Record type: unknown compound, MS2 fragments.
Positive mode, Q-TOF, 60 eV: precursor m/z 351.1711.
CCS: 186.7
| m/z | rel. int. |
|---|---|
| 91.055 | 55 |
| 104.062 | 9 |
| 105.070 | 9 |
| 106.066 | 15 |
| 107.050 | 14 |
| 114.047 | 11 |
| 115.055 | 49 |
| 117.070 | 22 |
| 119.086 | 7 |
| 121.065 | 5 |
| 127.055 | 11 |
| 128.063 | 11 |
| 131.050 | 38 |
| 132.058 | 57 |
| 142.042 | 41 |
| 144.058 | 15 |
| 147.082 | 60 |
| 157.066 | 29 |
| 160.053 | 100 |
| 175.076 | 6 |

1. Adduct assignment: [M+H]+
2. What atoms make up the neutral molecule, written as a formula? C21H22N2O3
3. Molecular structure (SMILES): COc1ccc(C2CC2C(=O)N2CCNC(=O)C2c2ccccc2)cc1
